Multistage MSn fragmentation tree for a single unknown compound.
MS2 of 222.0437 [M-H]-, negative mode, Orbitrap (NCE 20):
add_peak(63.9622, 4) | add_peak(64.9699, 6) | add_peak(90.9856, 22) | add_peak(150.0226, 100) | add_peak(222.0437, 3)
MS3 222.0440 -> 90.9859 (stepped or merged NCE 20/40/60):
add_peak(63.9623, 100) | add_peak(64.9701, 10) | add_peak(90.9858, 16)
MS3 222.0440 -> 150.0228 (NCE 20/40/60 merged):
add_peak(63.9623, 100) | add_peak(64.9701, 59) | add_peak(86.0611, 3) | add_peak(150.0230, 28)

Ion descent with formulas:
C7H12NO5S- -(C5H9NO3)-> C2H3O2S-
C7H12NO5S- -(C3H4O2)-> C4H8NO3S-
1. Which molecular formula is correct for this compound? C7H13NO5S
2. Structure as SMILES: O=C(O)CCS(=O)(=O)N1CCOCC1
